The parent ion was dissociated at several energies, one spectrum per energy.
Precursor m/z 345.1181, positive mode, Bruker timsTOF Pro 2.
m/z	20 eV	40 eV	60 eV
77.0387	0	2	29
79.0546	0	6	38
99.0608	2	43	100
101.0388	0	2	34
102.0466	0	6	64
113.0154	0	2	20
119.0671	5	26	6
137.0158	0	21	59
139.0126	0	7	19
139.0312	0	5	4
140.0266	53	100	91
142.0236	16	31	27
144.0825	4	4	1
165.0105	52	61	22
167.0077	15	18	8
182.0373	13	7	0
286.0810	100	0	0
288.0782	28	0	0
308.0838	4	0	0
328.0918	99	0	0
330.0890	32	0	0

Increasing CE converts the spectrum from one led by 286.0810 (C14H15ClF2NO+) to one led by 99.0608 (C6H8F+).
adduct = [M+H]+
fragments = 328.0918 C16H17ClF2NO2+, 286.0810 C14H15ClF2NO+, 182.0373 C9H9ClNO+, 165.0105 C9H6ClO+, 140.0266 C7H7ClN+, 119.0671 C6H9F2+, 113.0154 C6H6Cl+, 102.0466 C8H6+
formula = C16H19ClF2N2O2
smiles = FC1(F)CCC(C(=O)NC(CC(N)=O)c2cccc(Cl)c2)CC1
